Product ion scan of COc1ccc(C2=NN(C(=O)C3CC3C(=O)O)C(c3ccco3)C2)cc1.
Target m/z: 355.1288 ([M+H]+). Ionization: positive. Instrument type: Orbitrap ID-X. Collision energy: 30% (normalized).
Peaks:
- 226.086: 1.00
- 175.086: 0.82
- 243.113: 0.39
- 337.118: 0.26
- 190.050: 0.21
- 96.044: 0.12
- 113.023: 0.11
